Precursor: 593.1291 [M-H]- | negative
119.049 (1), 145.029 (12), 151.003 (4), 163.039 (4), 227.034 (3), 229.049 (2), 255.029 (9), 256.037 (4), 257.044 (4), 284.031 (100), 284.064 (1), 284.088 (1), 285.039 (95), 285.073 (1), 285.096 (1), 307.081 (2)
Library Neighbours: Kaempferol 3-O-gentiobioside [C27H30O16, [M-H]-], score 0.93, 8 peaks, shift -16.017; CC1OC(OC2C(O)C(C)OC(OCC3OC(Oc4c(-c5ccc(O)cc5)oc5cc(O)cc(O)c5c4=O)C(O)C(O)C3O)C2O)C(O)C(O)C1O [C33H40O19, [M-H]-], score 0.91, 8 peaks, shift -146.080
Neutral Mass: 594.1373
Candidate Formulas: C28H27F4N2O4PS (-0.3 ppm), C30H26O13 (-1.6 ppm), C17H24F6N10O3S2 (-2.5 ppm), C22H33Cl2N6O5PS (+2.7 ppm), C20H29F3N2O13S (+3.6 ppm); 473 CHNOPSFCl formulas within 5 ppm
Formula: C30H26O13
Precursor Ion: C30H25O13-
Diagnostic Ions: 163.039 = coumarate; 151.003 = flavonoid A-ring RDA ion (1,3A-)
Class: Flavonoid glycosides
Np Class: Shikimates and Phenylpropanoids / Flavonoids
Groups: ester, phenol, alcohol, glycoside, benzene ring
Name: Tiliroside
Smiles: O=C(C=Cc1ccc(O)cc1)OCC1OC(Oc2c(-c3ccc(O)cc3)oc3cc(O)cc(O)c3c2=O)C(O)C(O)C1O
Instrument: Orbitrap ID-X
Collision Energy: NCE 45%
